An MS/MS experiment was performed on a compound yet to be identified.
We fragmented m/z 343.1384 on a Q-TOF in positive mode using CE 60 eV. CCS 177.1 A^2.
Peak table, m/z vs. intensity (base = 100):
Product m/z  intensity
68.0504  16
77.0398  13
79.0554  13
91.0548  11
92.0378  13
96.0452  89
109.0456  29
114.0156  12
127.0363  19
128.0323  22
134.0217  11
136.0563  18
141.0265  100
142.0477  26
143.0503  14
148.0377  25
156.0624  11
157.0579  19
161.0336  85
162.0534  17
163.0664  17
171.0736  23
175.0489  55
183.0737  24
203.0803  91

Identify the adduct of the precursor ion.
[M+H]+
Calc. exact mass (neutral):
342.1304
Any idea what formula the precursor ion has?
C15H18F3N4O2+
Major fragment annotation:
203.0803 C9H10F3N2+; 175.0489 C7H6F3N2+; 163.0664 C9H8FN2+; 156.0624 C8H8F2N+; 68.0504 C4H6N+
Peak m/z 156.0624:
C8H8F2N+
The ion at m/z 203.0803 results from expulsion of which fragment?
C6H8N2O2
Empirical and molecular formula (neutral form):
C15H17F3N4O2
Compute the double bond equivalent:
8
Anyone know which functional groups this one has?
amide, pyrazole, trifluoromethyl
Molecular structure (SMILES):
C1CCCc2c(C(F)(F)F)nn(CC(=O)NCc3cc(C)no3)c21
